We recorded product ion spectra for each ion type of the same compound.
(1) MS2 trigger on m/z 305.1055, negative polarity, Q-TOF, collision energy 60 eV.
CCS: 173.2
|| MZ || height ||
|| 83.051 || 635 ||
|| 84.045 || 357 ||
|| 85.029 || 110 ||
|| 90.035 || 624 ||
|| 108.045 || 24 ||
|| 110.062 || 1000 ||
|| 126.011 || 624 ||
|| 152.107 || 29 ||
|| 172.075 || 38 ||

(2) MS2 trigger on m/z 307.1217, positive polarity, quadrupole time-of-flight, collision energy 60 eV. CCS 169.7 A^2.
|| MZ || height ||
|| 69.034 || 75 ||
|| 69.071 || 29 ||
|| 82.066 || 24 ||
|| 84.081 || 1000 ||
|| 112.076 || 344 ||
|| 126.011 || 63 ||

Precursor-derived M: 306.1128 from 305.1055 as [M-H]-, 306.1144 from 307.1217 as [M+H]+.
What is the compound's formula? C16H19ClN2O2. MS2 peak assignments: from the [M+H]+ precursor, 126.011 C6H5ClN+, 112.076 C6H10NO+, 84.081 C5H10N+, 69.034 C4H5O+. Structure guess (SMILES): O=C(Nc1ccccc1Cl)C1CCCN(C(=O)C2CC2)C1.
